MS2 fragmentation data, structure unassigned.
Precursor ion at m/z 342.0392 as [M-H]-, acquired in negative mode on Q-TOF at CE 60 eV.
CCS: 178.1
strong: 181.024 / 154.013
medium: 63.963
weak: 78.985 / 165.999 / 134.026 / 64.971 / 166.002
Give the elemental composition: C13H14FN3O3S2
SMILES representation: Cc1cc2sc(NC(=O)N3CCS(=O)(=O)CC3)nc2cc1F
